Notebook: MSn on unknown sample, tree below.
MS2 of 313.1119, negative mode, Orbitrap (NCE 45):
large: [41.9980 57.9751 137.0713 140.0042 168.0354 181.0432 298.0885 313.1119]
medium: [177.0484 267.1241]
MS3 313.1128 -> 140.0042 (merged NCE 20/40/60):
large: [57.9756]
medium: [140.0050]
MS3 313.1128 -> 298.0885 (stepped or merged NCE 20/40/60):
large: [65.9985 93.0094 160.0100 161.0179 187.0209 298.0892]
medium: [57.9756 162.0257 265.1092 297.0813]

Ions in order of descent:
C16H17N4OS- -(C11H13N2)-> C5H4N2OS-
C16H17N4OS- -(CH3)-> C15H14N4OS-
- How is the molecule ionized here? [M-H]-
- Identify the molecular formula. C16H18N4OS
- Canonical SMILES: CCCc1cc(=O)nc(SCc2nc3ccccc3n2C)[nH]1
